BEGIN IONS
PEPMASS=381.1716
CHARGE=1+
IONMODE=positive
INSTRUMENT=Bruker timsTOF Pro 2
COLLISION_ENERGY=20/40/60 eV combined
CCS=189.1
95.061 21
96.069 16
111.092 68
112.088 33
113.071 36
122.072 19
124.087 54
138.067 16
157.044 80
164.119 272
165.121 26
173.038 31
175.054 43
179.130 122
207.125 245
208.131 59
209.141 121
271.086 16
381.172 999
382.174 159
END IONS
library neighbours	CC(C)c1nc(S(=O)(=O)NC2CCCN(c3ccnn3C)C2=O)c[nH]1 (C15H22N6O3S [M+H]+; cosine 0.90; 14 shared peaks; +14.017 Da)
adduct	[M+H]+
neutral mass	380.1631
formula	C16H24N6O3S
precursor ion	C16H25N6O3S+
groups	lactam, sulfonamide, imidazole, pyrazole
smiles	Cc1cc(N2CCCC(NS(=O)(=O)c3c[nH]c(C(C)C)n3)C2=O)n(C)n1
name	N-[1-(1,3-dimethyl-1H-pyrazol-5-yl)-2-oxopiperidin-3-yl]-2-(propan-2-yl)-1H-imidazole-4-sulfonamide
